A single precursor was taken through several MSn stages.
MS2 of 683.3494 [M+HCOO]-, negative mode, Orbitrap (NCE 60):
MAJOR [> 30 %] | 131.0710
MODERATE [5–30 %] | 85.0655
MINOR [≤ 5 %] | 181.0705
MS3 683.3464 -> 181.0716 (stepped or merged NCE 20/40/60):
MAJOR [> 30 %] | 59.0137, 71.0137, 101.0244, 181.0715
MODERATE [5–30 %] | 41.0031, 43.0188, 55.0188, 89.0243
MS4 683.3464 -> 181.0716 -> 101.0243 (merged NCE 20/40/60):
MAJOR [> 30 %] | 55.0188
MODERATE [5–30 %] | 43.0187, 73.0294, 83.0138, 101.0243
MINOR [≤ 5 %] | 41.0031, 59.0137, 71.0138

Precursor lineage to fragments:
C31H55O16- -(C25H42O10)-> C6H13O6- -(C2H8O3)-> C4H5O3-
Q: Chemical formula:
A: C30H54O14
Q: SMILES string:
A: C(C)(CC)C(OC(=O)C(OC(=O)C(O)C(C)CC)C(C)CC)C(=O)OC(C(=O)OCC(O)C(O)C(O)C(O)CO)C(C)CC
